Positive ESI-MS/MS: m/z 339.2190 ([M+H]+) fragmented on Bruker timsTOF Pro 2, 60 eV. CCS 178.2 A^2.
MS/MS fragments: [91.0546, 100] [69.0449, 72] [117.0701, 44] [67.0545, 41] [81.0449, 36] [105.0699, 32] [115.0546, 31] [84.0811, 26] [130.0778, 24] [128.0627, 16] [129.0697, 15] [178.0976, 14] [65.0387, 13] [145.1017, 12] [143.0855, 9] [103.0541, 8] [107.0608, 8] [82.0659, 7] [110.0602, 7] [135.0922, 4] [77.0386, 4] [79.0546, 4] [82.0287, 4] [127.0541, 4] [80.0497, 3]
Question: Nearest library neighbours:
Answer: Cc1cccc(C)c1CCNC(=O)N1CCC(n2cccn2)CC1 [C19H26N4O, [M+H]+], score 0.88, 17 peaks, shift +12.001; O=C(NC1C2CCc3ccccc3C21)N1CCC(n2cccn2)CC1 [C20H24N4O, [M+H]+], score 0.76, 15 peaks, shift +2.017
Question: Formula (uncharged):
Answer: C20H26N4O
Question: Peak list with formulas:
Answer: 117.0701 C9H9+, 91.0546 C7H7+, 69.0449 C3H5N2+
Question: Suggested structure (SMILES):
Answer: O=C(NCC1(Cc2ccccc2)CC1)N1CCC(n2cccn2)CC1
